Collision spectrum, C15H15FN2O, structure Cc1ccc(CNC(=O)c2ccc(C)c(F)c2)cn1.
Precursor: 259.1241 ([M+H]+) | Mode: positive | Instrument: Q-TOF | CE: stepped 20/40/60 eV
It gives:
77.0383 8
79.0540 4
83.0289 14
92.0495 2
94.0653 5
106.0654 30
109.0451 48
121.0764 4
137.0405 41
241.1142 6
259.1249 100
CCS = 165.1
